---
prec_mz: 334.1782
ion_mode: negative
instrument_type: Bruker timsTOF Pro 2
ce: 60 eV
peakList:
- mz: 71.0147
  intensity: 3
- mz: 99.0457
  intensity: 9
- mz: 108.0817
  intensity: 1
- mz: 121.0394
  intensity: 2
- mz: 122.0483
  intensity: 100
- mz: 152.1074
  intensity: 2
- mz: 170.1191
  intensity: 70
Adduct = [M-H]-
Neutral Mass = 335.1845
Precursor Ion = C17H24N3O4-
Fragments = 170.1191 C9H16NO2-; 122.0483 C6H6N2O-; 99.0457 C5H7O2-
Formula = C17H25N3O4
Rdbe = 7
Groups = carboxylic acid; methoxy; urea; pyridine
Smiles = C(=O)(O)C1CC(C(C)NC(=O)Nc2ccc(OC)nc2C)C1(C)C
